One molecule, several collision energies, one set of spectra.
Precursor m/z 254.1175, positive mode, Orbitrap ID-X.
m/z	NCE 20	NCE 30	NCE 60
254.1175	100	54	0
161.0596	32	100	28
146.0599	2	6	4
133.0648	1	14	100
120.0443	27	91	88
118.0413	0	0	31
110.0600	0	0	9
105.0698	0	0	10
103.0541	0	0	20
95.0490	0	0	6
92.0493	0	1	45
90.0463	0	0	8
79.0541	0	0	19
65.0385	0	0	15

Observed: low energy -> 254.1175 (C16H16NO2+) base peak; high energy -> 133.0648 (C9H9O+) base peak.
Question: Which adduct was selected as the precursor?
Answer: [M+H]+
Question: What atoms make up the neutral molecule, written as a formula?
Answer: C16H15NO2
Question: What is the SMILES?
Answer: COc1ccc(C=CC(=O)c2ccc(N)cc2)cc1
